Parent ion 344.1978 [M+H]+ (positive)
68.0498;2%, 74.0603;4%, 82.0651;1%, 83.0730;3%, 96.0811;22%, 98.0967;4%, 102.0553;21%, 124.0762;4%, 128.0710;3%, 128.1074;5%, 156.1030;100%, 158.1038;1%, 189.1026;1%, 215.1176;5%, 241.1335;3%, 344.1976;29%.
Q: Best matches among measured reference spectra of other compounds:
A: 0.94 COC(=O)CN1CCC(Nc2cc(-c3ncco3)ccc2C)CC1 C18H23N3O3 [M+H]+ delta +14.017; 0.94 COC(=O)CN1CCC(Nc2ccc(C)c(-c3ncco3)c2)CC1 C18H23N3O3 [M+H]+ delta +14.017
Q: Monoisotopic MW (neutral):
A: 343.1896
Q: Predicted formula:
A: C19H25N3O3
Q: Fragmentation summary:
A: 156.1030 C8H14NO2+; 102.0553 C4H8NO2+; 96.0811 C6H10N+
Q: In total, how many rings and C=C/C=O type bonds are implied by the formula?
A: 9
Q: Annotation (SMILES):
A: COC(=O)CN1CCC(Nc2ccc(C)c(-c3nc(C)co3)c2)CC1
Q: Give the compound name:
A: methyl 2-(4-{[4-methyl-3-(4-methyl-1,3-oxazol-2-yl)phenyl]amino}piperidin-1-yl)acetate
Q: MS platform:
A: Bruker timsTOF Pro 2
Q: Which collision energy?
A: stepped 20/40/60 eV
Q: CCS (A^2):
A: 185.5
